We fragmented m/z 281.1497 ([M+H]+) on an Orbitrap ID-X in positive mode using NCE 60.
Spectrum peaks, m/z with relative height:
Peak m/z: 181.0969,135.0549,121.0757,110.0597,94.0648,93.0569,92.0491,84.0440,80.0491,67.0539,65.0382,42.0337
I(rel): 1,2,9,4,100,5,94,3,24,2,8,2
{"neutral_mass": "280.1423", "formula": "C14H20N2O4", "fragments": "94.0648 C6H8N+; 92.0491 C6H6N+; 80.0491 C5H6N+", "smiles": "CC(C)(C)OC(=O)N(CCC(=O)O)Cc1cccnc1"}
